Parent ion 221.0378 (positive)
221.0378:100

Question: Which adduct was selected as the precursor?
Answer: [M+H]+
Question: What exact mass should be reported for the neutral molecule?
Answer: 220.0306
Question: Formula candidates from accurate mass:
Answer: C10H8N2O2S (-0.6 ppm), C8H10FO4P (+2.0 ppm), C10H5F5 (-2.8 ppm), C6H11ClF2O4 (-4.0 ppm), C5H11F3N2S2 (-4.8 ppm); 11 CHNOPSFCl formulas within 5 ppm
Question: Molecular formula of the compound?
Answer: C10H8N2O2S
Question: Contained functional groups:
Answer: carboxylic acid, pyridine, thiazole
Question: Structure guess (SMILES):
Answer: Cc1nc(-c2cccnc2)sc1C(=O)O
Question: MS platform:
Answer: Orbitrap ID-X
Question: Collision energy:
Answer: NCE 20%
